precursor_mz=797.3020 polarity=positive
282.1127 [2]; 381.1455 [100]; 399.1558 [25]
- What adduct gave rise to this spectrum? [2M+H]+
- Determine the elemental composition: C21H22N2O6
- Structure, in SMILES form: COc1ccc(CNC(=O)C2CC(=O)N(c3ccccc3OC)C2)cc1C(=O)O
- Instrument: Bruker timsTOF Pro 2
- Energy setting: 40 eV
- CCS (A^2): 268.8
